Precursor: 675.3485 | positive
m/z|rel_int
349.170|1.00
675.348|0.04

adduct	[2M+Na]+
formula	C17H24F2N2O2
instrument	Bruker timsTOF Pro 2
collision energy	stepped 20/40/60 eV
ccs	255.3
